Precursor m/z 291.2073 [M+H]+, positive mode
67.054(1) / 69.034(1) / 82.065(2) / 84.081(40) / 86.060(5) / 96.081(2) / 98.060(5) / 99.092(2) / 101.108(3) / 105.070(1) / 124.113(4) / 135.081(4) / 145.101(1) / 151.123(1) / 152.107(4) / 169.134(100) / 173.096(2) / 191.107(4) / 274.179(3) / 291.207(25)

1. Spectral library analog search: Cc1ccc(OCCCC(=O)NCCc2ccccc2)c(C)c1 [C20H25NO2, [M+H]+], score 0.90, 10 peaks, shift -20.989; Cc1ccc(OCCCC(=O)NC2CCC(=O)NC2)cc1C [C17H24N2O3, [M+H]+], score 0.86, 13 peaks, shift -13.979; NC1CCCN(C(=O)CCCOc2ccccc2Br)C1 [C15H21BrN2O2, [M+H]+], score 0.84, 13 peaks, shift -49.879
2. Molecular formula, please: C17H26N2O2
3. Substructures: amide; primary amine; benzene ring; piperidine
4. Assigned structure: Cc1ccc(OCCCC(=O)N2CCCC(N)C2)cc1C
5. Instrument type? Bruker timsTOF Pro 2
6. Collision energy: 20/40/60 eV combined
7. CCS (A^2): 169.8
